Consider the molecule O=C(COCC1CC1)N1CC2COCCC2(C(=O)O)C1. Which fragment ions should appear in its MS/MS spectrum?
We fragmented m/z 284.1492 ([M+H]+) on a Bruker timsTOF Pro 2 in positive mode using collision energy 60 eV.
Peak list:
30-100%	82.0655 [C5H8N+],94.0652 [C6H8N+],97.0648 [C6H9O+],108.0810 [C7H10N+],126.0918 [C7H12NO+]
5-30%	67.0545 [C5H7+],68.0496 [C4H6N+],77.0388 [C6H5+],79.0543 [C6H7+],80.0494 [C5H6N+],81.0574 [C5H7N+],81.0700 [C6H9+],91.0542 [C7H7+],93.0575 [C6H7N+],95.0493 [C6H7O+],96.0809 [C6H10N+],106.0656 [C7H8N+],125.0605 [C7H9O2+],138.0922 [C8H12NO+]
0-5%	70.0653 [C4H8N+]
